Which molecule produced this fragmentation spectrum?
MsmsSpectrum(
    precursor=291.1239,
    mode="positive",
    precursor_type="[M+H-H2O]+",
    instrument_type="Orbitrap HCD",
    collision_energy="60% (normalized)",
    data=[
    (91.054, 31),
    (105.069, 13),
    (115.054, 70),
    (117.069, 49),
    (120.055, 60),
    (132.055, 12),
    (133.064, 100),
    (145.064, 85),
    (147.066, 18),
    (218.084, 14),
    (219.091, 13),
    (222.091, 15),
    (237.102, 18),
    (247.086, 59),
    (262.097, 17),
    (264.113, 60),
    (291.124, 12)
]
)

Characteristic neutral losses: CHN (hydrogen cyanide) to 264.113
What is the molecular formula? C17H16N4O2
Top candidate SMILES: OC(CNc1ncnc2ncccc12)c1ccc2c(c1)CCO2
